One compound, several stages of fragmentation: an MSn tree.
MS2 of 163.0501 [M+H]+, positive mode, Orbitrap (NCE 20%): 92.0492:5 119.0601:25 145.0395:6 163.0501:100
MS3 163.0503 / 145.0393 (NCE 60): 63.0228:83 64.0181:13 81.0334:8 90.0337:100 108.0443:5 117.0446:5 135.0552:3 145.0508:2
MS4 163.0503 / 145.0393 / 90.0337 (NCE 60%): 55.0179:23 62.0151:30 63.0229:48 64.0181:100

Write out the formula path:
C8H7N2O2+, minus H2O gives C8H5N2O+, minus C2HNO gives C6H4N+
formula: C8H6N2O2
smiles: C(=O)(O)c1cccc2[nH]ncc12
name: 1H-Indazole-4-carboxylic Acid
